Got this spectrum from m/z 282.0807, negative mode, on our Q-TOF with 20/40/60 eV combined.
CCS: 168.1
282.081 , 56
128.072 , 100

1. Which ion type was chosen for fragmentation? [M-H]-
2. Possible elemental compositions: C13H17NO4S (+0.5 ppm), C10H15F2NO6 (+4.4 ppm), C8H12F3N5O3 (-4.4 ppm), C14H18FNS2 (+5.3 ppm), C9H16F2N3O3P (-6.2 ppm); 28 CHNOPSFCl formulas within 10 ppm
3. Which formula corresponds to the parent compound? C13H17NO4S
4. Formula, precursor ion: C13H16NO4S-
5. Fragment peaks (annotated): 128.072 C6H10NO2-
6. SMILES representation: O=C(O)CC(NC(=O)C1CCCCO1)c1cccs1
